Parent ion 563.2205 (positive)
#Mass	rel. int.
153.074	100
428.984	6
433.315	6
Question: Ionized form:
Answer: [2M+H]+
Question: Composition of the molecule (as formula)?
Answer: C14H16FNO4
Question: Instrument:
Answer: Bruker timsTOF Pro 2
Question: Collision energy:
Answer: 60 eV
Question: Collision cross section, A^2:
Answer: 224.1
